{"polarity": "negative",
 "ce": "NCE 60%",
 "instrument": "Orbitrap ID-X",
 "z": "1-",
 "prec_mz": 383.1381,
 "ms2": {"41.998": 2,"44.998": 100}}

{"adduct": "[M+HCOO]-", "candidate_formulas": "C10H22F4N4O2S (-0.2 ppm), C17H23ClN2O3 (+0.5 ppm), C16H23N2O4P (+1.0 ppm), C10H23ClN8OS (-1.5 ppm), C15H27FO3S2 (+3.9 ppm); 26 CHNOPSFCl formulas within 5 ppm", "formula": "C17H23ClN2O3", "groups": "amide, benzene ring, aryl chloride", "smiles": "C(N)(=O)c1cc(Cl)ccc1OCC(=O)N(C(C)C)C1CCCC1"}
